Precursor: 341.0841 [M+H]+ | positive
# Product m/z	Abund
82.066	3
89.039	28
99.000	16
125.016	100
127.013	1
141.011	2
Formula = C14H17ClN4O2S
Groups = sulfonamide; benzene ring; piperidine; aryl chloride
Smiles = Cc1cccc(Cl)c1S(=O)(=O)N1CCCC(n2ccnn2)C1
Name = 1-(2-chloro-6-methylbenzenesulfonyl)-3-(1H-1,2,3-triazol-1-yl)piperidine
Instrument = Bruker timsTOF Pro 2
Collision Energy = 60 eV
Ccs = 171.3
